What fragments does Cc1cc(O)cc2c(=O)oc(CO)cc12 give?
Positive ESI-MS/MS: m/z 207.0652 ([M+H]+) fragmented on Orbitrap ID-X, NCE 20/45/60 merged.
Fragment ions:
# Large (>30%)
207.065 [C11H11O4+]
# Medium (5-30%)
161.060 [C10H9O2+], 151.039, 79.054, 55.018
# Small (<5%)
163.039 [C9H7O3+], 151.075, 137.060, 135.044 [C8H7O2+], 133.065 [C9H9O+], 109.065, 107.049, 105.070, 103.054, 95.049, 91.054, 83.012, 68.997
